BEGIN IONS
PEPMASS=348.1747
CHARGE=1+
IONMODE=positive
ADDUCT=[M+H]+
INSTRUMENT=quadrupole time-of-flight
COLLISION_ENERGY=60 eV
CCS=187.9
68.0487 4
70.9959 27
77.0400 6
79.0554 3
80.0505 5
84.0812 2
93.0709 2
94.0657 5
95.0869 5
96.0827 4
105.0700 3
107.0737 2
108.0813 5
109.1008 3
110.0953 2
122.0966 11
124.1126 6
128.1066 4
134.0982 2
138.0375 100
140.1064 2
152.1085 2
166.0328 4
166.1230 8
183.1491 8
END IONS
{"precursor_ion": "C18H26N3O2S+", "formula": "C18H25N3O2S", "rdbe": "8", "smiles": "O=C(Cc1csc(C2CC2)n1)N1CC2(CCNCC2)C2COCC21"}
